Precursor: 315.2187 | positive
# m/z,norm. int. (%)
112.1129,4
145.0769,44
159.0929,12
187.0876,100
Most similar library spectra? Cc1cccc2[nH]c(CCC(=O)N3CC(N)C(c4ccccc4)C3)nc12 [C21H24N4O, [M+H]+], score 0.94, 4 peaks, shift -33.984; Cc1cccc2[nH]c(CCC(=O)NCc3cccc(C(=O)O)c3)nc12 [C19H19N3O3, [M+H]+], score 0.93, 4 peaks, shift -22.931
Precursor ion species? [M+H]+
Which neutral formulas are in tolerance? C15H27FN4O2 (-1.2 ppm), C10H28ClFN8 (+1.5 ppm), C18H26N4O (+2.4 ppm), C8H24F2N10O (+3.7 ppm); 13 CHNOPSFCl formulas within 10 ppm
Elemental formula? C18H26N4O
Write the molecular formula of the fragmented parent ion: C18H27N4O+
Proposed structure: Cc1cccc2[nH]c(CCC(=O)N3CCCC(C(C)N)C3)nc12
MS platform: Bruker timsTOF Pro 2
Collision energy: 40 eV
CCS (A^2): 182.0
